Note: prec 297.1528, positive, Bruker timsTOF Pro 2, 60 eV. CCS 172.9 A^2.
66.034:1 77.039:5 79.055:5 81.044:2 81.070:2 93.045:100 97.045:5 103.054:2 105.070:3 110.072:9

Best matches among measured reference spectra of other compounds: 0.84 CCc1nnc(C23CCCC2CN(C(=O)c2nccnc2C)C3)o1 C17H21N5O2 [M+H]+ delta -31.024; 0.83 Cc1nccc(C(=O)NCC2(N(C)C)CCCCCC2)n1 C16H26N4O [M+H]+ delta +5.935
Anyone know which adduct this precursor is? [M+H]+
If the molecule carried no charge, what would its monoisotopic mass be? 296.1449
What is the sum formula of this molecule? C14H18F2N4O
Which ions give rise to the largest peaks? 105.070 C8H9+; 97.045 C6H6F+; 93.045 C5H5N2+; 77.039 C6H5+
Functional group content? urea
Structure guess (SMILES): O=C(NCc1cnccn1)NC1CCC2(CC1)CC2(F)F
Name: 3-{1,1-difluorospiro[2.5]octan-6-yl}-1-[(pyrazin-2-yl)methyl]urea
